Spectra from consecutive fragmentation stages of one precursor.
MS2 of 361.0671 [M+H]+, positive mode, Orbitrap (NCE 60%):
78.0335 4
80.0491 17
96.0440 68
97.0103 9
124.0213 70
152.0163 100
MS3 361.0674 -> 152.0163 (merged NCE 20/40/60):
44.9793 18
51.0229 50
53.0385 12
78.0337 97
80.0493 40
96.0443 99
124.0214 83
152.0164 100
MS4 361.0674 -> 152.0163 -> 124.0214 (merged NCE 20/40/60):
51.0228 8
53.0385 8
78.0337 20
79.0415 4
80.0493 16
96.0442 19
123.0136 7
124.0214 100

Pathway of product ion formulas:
C17H17N2O3S2+ -(C10H11NO2S)-> C7H6NOS+ -(CO)-> C6H6NS+
- Molecular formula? C17H16N2O3S2
- What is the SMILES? CSc1ncccc1C(=O)NCC(O)(c1ccoc1)c1cccs1
